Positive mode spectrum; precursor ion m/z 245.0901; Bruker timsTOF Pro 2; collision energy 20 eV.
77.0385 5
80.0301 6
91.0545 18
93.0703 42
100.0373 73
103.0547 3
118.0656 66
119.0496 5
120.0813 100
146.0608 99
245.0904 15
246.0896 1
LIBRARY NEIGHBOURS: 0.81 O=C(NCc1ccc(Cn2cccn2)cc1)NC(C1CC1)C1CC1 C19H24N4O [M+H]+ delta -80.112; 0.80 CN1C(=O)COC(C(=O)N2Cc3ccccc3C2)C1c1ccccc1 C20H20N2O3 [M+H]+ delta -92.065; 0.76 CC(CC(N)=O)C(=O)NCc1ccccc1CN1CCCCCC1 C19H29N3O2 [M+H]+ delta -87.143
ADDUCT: [M+H-CH3OH]+
FORMULA: C12H15F3N2O2
FRAGMENTS: 146.0608 C9H8NO+, 120.0813 C8H10N+, 118.0656 C8H8N+, 100.0373 C2H5F3N+, 93.0703 C7H9+
SMILES: COCc1ccc(CNC(=O)NCC(F)(F)F)cc1
